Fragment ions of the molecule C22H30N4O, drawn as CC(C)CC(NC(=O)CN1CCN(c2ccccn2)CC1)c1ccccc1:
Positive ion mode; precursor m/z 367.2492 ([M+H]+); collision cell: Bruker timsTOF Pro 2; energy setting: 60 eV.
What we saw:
strong (>30%): 91.054 121.077 147.092
medium (5-30%): 78.034 105.070 119.061 132.069
weak (<5%): 82.065
